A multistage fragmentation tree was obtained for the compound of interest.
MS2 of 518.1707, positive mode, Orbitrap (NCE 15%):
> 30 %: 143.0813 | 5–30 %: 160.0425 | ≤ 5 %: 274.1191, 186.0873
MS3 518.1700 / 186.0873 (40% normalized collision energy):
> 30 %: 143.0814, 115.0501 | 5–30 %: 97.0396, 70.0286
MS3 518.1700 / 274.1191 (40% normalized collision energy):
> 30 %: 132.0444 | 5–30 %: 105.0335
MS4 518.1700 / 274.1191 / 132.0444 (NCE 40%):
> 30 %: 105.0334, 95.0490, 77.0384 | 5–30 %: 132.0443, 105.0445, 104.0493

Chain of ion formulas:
C23H28N5O7S+, minus C16H16N2O4S gives C7H12N3O3+
C23H28N5O7S+, minus C9H12N2O4S gives C14H16N3O3+, minus C6H10N2O2 gives C8H6NO+
Adduct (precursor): [M+H]+. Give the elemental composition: C23H27N5O7S. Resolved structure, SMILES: C(C)N1CCN(C(=O)NC(C(=O)NC2C(=O)N3C2SC(C)(C)C3C(=O)O)c2ccccc2)C(=O)C1=O. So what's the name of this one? piperacillin.
